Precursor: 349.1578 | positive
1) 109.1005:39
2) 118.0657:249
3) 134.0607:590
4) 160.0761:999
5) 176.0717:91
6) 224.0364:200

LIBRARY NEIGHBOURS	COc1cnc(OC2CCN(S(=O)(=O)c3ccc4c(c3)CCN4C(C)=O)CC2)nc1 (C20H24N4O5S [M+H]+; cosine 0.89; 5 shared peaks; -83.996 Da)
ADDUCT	[M+H]+
NEUTRAL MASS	348.1508
FORMULA	C18H24N2O3S
FRAGMENTS	224.0364 C10H10NO3S+, 160.0761 C10H10NO+, 134.0607 C8H8NO+, 118.0657 C8H8N+, 109.1005 C8H13+
SMILES	CC(=O)N1CCc2cc(S(=O)(=O)NCCC3=CCCCC3)ccc21
NAME	1-acetyl-N-[2-(cyclohex-1-en-1-yl)ethyl]-2,3-dihydro-1H-indole-5-sulfonamide
INSTRUMENT	Bruker timsTOF Pro 2
COLLISION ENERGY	40 eV
CCS	183.8
